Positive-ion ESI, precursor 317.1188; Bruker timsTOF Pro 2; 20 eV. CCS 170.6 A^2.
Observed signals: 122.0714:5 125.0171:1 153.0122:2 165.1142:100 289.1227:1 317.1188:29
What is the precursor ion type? [M+H]+. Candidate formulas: C18H17FO4 (+1.4 ppm), C12H21N4O2PS (-2.4 ppm), C14H16N6OS (+2.8 ppm); 60 CHNOPSFCl formulas within 10 ppm. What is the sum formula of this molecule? C14H16N6OS. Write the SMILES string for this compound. s1cccc1-c1noc(C(C)NC2CCc3ncnn3C2)n1. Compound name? N-{1-[3-(thiophen-2-yl)-1,2,4-oxadiazol-5-yl]ethyl}-5H,6H,7H,8H-[1,2,4]triazolo[1,5-a]pyridin-6-amine.
